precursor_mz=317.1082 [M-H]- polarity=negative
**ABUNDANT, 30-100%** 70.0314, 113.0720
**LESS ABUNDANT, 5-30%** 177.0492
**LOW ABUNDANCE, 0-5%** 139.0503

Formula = C15H18N4O2S
Groups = amide, urea, benzene ring, pyrrolidine, thiazole
Name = N1-(6-ethyl-1,3-benzothiazol-2-yl)pyrrolidine-1,3-dicarboxamide
Smiles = CCc1ccc2nc(NC(=O)N3CCC(C(N)=O)C3)sc2c1
Instrument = Bruker timsTOF Pro 2
Collision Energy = 40 eV
Ccs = 179.2
